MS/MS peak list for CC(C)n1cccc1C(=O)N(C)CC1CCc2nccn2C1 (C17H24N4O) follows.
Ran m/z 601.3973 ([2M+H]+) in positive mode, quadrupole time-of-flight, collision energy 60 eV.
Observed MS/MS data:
301.2023;100 "C17H25N4O+"
136.0756;14 "C8H10NO+"
96.0442;5 "C5H6NO+"
94.0304;5 "C5H4NO+"
133.0754;4 "C8H9N2+"
